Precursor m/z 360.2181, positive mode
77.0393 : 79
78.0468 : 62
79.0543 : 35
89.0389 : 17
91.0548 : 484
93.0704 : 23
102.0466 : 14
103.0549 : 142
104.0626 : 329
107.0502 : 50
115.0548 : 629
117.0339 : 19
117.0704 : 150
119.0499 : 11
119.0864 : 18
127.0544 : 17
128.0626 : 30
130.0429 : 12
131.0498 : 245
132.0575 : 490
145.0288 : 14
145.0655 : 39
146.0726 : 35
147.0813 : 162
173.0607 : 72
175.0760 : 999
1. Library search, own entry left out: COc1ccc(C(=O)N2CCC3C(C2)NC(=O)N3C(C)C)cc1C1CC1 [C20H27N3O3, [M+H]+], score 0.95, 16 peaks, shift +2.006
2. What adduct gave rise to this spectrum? [M+H]+
3. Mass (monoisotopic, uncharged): 359.2097
4. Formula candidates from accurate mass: C22H25N5 (-0.5 ppm), C21H29NO4 (+3.2 ppm), C19H26FN5O (-3.7 ppm), C11H31Cl2N9 (+8.0 ppm); 29 CHNOPSFCl formulas within 10 ppm
5. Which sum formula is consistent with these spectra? C21H29NO4
6. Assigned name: 3-cyclopropyl-N-[(1R,3R)-3-ethoxy-7-oxaspiro[3.5]nonan-1-yl]-4-methoxybenzamide
7. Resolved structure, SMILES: CCOC1CC(NC(=O)c2ccc(OC)c(C3CC3)c2)C12CCOCC2
8. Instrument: Bruker timsTOF Pro 2
9. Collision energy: 60 eV
